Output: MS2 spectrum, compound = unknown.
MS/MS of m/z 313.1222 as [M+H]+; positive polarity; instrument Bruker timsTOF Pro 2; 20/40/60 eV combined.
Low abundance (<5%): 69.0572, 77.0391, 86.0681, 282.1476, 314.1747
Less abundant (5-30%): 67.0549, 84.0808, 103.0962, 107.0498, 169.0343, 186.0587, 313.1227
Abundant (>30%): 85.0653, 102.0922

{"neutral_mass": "312.1144", "precursor_ion": "C14H21N2O4S+", "fragments": "186.0587 C8H12NO2S+; 102.0922 C5H12NO+; 85.0653 C5H9O+; 84.0808 C5H10N+; 67.0549 C5H7+", "diagnostic_ions": "77.0391 = phenyl", "formula": "C14H20N2O4S", "groups": "urea; benzene ring", "smiles": "CS(=O)(=O)c1ccc(CNC(=O)NCC2CCCO2)cc1"}
